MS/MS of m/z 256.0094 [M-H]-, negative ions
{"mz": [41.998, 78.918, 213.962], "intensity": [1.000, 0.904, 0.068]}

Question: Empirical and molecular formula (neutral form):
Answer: C9H12BrN3O
Question: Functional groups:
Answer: amide; pyrazole; aryl bromide
Question: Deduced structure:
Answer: n1[nH]c(C)c(Br)c1C(=O)N1CC(C)C1
Question: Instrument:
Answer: Orbitrap ID-X
Question: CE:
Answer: NCE 60%
